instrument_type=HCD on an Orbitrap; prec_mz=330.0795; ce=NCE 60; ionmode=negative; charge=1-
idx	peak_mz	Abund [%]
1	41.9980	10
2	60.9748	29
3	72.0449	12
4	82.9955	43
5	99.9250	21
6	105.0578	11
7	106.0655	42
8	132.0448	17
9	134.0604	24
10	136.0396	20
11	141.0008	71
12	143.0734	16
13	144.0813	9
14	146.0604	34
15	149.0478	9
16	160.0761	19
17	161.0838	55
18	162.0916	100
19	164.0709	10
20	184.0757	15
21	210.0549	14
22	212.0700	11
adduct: [M-H]-
neutral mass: 331.0878
formula: C17H17NO4S
smiles: CCC(=O)Nc1cc(C(=O)OCC(=O)c2cccs2)ccc1C
